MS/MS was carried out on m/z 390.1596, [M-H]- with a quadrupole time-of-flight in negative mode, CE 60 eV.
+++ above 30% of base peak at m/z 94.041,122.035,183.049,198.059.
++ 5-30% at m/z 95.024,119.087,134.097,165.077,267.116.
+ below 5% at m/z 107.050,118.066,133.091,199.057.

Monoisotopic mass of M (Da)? 391.1678. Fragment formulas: 267.116 C13H19N2O2S-, 198.059 C9H12NO2S-, 183.049 C9H11O2S-, 165.077 C7H9N4O-, 122.035 C5H4N3O-, 119.087 C9H11-, 94.041 C4H4N3-. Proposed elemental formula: C18H25N5O3S. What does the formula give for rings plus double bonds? 9. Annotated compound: 1-{4-[4-(propan-2-yl)benzenesulfonyl]piperazin-1-yl}-3-(4H-1,2,4-triazol-3-yl)propan-1-one. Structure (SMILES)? CC(C)c1ccc(S(=O)(=O)N2CCN(C(=O)CCc3nnc[nH]3)CC2)cc1.
